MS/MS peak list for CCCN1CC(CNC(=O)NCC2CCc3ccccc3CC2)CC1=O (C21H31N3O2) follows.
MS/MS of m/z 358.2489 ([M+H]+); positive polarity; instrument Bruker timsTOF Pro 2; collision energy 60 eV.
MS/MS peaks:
[
(98.0606, 100%) (C5H8NO+)
(117.0708, 83%) (C9H9+)
(140.1078, 37%) (C8H14NO+)
(157.1345, 16%) (C8H17N2O+)
(91.0542, 15%) (C7H7+)
(131.0851, 14%) (C10H11+)
(115.0539, 7%) (C9H7+)
(103.0553, 5%) (C8H7+)
(81.0349, 4%) (C5H5O+)
(105.0697, 4%) (C8H9+)
(159.1175, 4%) (C12H15+)
(107.0719, 4%) (C7H9N+)
(72.0814, 4%) (C4H10N+)
(86.0959, 3%) (C5H12N+)
(115.0886, 3%) (C5H11N2O+)
(144.1015, 3%)
(80.0511, 3%) (C5H6N+)
(112.1096, 3%)
(81.0700, 3%) (C6H9+)
]
Ion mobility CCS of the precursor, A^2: 182.4
